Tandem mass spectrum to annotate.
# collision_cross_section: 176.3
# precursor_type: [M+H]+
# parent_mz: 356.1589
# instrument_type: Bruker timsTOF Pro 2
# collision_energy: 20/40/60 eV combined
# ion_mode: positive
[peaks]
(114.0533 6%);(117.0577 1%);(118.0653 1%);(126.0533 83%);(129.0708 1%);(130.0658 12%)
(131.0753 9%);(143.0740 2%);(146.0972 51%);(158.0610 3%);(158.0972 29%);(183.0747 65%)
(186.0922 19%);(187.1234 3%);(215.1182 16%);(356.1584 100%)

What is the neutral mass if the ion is [M+H]+? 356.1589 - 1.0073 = 355.1516 Da.
59 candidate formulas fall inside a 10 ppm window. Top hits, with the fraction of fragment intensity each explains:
C12H18FN9O3 -0.1 ppm, 100%
C17H20F3N3O2 +2.4 ppm, 100%
C15H25N5OS2 +4.4 ppm, 100%
C12H21N9O2S -6.4 ppm, 100%
Both C17H20F3N3O2 and C12H18FN9O3 annotate the same product ions, yet the formula is C17H20F3N3O2 (+2.4 ppm, RDBE 8).
The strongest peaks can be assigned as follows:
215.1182 C13H15N2O+, loss of C4H6F3NO
187.1234 C12H15N2+, loss of C5H6F3NO2
183.0747 C6H10F3N2O+, loss of C11H11NO
126.0533 C4H7F3N+, loss of C13H14N2O2
114.0533 C3H7F3N+, loss of C14H14N2O2
Proposed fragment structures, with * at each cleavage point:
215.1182 *CN1CC(=O)Nc2cccc3c2C1CCC3
183.0747 *CN(*)CC(=O)N(C)CC(F)(F)F
114.0533 *N(C)CC(F)(F)F
The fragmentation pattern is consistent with CN(CC(F)(F)F)C(=O)CN1CC(=O)Nc2cccc3c2C1CCC3, formula C17H20F3N3O2.
